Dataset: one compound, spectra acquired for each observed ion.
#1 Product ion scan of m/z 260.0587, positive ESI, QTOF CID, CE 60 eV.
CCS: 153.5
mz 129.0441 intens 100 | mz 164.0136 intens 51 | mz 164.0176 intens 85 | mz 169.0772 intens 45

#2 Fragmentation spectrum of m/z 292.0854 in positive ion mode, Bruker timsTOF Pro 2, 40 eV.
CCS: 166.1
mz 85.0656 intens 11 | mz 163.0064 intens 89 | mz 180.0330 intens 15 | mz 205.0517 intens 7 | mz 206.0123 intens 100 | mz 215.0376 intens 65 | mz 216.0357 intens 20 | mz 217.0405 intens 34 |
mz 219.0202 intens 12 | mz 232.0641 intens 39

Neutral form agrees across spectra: 291.0776 from 260.0587 as [M+H-CH3OH]+, 291.0781 from 292.0854 as [M+H]+.
Formula	C14H14ClN3O2
Fragments	from the [M+H]+ precursor, 232.0641 C12H11ClN3+, 206.0123 C9H5ClN3O+, 180.0330 C8H7ClN3+, 163.0064 C8H4ClN2+, 85.0656 C5H9O+
Smiles	COC(C(=O)Nc1ccc2cc(Cl)cnc2n1)C1CC1
